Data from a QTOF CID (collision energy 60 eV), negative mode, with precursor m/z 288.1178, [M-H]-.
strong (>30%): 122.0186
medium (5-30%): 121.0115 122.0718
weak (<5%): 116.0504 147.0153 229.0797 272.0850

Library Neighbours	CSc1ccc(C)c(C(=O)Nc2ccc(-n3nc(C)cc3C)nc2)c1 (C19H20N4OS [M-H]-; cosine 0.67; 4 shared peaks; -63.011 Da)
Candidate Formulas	C15H19N3OS (+0.7 ppm), C10H14F3N7 (-4.2 ppm), C20H16FN (-5.5 ppm), C16H20NO2P (+6.6 ppm); 25 CHNOPSFCl formulas within 10 ppm
Formula	C15H19N3OS
Fragments	122.0718 C6H8N3-; 122.0186 C7H6S-; 121.0115 C7H5S-
Rdbe	8
Groups	amide; thioether; benzene ring; pyrazole
Smiles	CSc1ccc(C)c(C(=O)Nc2c(C)c(C)nn2C)c1
